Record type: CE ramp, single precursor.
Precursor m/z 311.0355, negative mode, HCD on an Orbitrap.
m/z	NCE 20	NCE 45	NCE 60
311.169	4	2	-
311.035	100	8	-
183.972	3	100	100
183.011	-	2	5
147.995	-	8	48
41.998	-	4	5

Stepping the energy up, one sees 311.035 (C14H13Cl2N2O2-) lose its lead to 183.972 (C8H4Cl2N-).
Adduct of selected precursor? [M-H]-. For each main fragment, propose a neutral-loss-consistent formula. 183.972 C8H4Cl2N-, 147.995 C8H3ClN-. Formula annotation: C14H14Cl2N2O2. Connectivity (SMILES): CC1(NC(=O)c2cc3c(Cl)c(Cl)ccc3[nH]2)CCOC1.
